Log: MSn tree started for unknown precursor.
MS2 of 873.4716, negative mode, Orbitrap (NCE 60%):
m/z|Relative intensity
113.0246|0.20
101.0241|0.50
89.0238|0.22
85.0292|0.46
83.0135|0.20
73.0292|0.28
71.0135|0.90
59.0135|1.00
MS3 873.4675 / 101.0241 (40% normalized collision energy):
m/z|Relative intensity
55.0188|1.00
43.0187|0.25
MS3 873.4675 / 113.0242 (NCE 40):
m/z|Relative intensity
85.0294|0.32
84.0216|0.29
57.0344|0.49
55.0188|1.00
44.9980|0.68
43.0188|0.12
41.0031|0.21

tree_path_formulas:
C40H73O20-, minus C36H68O17 gives C4H5O3-
C40H73O20-, minus C35H68O17 gives C5H5O3-
1. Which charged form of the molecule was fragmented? [M-H]-
2. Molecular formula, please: C40H74O20
3. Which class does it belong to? Fatty acyl glycosides
4. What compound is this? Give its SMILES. CC(CCCCCC(CCCCCCCCCCCC(CC(=O)O)OC1OC(CO)C(O)C(O)C1O)OC1OC(CO)C(O)C(O)C1O)OC1OC(CO)C(O)C(O)C1O
